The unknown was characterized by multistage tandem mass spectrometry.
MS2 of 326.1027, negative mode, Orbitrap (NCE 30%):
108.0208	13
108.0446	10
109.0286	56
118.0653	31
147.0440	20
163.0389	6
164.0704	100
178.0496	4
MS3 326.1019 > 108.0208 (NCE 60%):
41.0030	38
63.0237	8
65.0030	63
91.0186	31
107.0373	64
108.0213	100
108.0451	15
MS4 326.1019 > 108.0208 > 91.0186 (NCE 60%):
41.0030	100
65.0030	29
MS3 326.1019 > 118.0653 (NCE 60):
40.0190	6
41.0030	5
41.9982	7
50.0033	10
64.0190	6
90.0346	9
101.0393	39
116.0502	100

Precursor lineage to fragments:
C18H16NO5- -(C12H12NO3)-> C6H4O2- -(HO)-> C6H3O-
C18H16NO5- -(C10H8O5)-> C8H8N-
adduct	[M-H]-
formula	C18H17NO5
smiles	O=C(O)C(Cc1ccccc1)NC(=O)C1COc2ccccc2O1
